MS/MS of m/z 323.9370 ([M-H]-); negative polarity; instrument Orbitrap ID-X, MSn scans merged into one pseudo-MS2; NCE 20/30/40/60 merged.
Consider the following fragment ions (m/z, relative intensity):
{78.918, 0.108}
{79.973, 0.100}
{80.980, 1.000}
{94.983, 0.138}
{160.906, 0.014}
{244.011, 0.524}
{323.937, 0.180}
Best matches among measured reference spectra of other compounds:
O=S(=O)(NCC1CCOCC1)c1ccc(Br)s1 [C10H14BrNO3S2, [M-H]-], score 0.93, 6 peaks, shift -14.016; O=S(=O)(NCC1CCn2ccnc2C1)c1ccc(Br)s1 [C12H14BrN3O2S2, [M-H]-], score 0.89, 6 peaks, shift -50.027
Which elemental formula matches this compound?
C9H12BrNO3S2
Please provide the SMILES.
O=S(=O)(NCC1CCCO1)c1ccc(Br)s1
